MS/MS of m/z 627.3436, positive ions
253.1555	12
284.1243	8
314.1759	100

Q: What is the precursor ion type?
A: [2M+H]+
Q: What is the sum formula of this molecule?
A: C19H23NO3
Q: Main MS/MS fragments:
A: 314.1759 C19H24NO3+
Q: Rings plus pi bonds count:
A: 9
Q: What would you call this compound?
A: 2-(3,4,7-trimethyl-1-benzofuran-2-carbonyl)-7-oxa-2-azaspiro[3.5]nonane
Q: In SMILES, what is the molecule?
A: Cc1ccc(C)c2c(C)c(C(=O)N3CC4(CCOCC4)C3)oc12
Q: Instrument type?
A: Bruker timsTOF Pro 2
Q: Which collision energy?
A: 40 eV
Q: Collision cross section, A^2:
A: 244.6
